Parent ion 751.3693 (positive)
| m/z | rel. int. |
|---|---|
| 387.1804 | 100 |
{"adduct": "[2M+Na]+", "formula": "C21H24N4O2", "precursor_ion": "C42H48N8NaO4+", "instrument": "Bruker timsTOF Pro 2", "collision_energy": "20 eV", "ccs": "268.2"}
